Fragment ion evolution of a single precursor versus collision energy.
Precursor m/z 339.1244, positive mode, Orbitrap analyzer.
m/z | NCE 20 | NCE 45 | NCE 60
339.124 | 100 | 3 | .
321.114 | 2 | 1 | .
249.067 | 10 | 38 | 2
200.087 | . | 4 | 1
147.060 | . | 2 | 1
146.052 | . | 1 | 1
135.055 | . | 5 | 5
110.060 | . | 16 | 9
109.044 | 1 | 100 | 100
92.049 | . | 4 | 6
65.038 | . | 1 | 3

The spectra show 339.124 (C18H16FN4O2+) as the strongest signal at low energy, with 109.044 (C7H6F+) taking its place at high energy.
- How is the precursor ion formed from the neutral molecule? [M+H]+
- Predicted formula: C18H15FN4O2
- Connectivity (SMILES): Cc1cccc(NC(=O)c2ccc(=O)n(Cc3cccc(F)c3)n2)n1
